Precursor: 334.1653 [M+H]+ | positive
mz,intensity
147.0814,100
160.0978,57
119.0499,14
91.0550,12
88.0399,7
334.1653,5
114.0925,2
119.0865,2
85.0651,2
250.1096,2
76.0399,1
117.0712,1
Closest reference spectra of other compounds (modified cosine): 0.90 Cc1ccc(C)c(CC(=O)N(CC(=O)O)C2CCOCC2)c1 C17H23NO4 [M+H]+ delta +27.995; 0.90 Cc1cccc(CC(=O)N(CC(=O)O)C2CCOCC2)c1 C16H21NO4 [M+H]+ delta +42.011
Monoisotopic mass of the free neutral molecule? 333.1576
Give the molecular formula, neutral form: C18H23NO5
What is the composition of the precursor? C18H24NO5+
Assigned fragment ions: 160.0978 C7H14NO3+; 147.0814 C10H11O+; 119.0499 C8H7O+; 91.0550 C7H7+; 88.0399 C3H6NO2+
Are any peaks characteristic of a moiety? 91.0550 = benzyl/tropylium
Identify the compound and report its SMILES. O=C(O)CN(C(=O)Cc1ccc2c(c1)CCCO2)C1CCOCC1
MS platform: Bruker timsTOF Pro 2
Energy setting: stepped 20/40/60 eV
Collision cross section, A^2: 182.8
